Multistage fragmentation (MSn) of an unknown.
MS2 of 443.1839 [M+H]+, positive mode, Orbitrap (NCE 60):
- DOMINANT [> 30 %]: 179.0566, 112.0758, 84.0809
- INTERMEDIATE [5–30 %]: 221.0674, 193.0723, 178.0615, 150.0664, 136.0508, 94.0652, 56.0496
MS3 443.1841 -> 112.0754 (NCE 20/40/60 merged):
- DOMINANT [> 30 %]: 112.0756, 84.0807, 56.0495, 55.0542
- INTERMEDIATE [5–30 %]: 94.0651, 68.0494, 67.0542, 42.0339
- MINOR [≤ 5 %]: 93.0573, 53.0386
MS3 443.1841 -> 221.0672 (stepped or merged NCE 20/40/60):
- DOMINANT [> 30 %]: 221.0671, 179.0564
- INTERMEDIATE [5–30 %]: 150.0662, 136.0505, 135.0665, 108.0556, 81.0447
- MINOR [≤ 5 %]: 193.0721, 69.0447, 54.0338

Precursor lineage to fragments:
C21H24FN6O4+ -(C15H14FN5O3)-> C6H10NO+
C21H24FN6O4+ -(C12H15FN2O)-> C9H9N4O3+
Q: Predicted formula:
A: C21H23FN6O4
Q: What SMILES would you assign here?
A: Cn1c(=O)[nH]c(=O)c2[nH]c(CCC(=O)N3CCC(C(=O)Nc4cccc(F)c4)CC3)nc21
